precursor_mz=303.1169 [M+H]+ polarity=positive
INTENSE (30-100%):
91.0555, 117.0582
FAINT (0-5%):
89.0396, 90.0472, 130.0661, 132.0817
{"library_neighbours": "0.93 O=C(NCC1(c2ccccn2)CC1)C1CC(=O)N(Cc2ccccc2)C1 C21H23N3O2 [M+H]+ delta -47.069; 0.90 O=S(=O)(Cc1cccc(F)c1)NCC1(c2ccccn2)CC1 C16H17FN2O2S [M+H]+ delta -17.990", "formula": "C16H18N2O2S", "diagnostic_ions": "91.0555 = benzyl/tropylium", "groups": "sulfonamide, benzene ring, pyridine", "smiles": "O=S(=O)(Cc1ccccc1)NCC1(c2ccccn2)CC1", "instrument": "Bruker timsTOF Pro 2", "collision_energy": "60 eV", "ccs": "167.1"}
